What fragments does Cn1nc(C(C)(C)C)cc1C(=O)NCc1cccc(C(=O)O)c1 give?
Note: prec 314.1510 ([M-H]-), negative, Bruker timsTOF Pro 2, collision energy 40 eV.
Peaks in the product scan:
strong (>30%): 180.115
medium (5-30%): 137.107 132.046
weak (<5%): 104.051
Ion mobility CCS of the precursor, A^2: 193.2
